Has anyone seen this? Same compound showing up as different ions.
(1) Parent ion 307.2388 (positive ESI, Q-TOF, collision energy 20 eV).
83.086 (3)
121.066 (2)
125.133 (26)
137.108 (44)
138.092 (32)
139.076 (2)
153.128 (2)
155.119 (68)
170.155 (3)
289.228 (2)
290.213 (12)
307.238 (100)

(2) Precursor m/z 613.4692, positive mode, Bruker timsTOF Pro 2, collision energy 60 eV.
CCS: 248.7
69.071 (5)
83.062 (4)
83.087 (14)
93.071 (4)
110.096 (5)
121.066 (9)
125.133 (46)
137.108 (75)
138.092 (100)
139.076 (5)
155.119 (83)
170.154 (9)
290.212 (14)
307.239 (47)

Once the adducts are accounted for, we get 306.2315 from 307.2388 as [M+H]+; 306.2310 from 613.4692 as [2M+H]+.
- Predicted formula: C18H30N2O2
- Fragment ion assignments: from the [M+H]+ precursor, 290.213 C18H28NO2+, 155.119 C8H15N2O+, 138.092 C8H12NO+, 137.108 C8H13N2+, 125.133 C9H17+
- SMILES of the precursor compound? CC1CC(C(=O)NC2CCC(=O)NC2C2CC2)CC(C)(C)C1
